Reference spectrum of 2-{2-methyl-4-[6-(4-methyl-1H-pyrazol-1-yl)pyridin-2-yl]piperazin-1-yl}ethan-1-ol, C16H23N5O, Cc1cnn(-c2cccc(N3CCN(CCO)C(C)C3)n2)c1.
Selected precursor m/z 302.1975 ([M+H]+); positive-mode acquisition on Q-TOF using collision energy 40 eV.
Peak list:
	{88.076, 13}
	{102.091, 7}
	{133.074, 7}
	{158.074, 15}
	{159.083, 8}
	{186.093, 9}
	{199.099, 13}
	{201.114, 100}
	{215.130, 32}
	{241.146, 73}
Ion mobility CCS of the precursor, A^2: 167.1
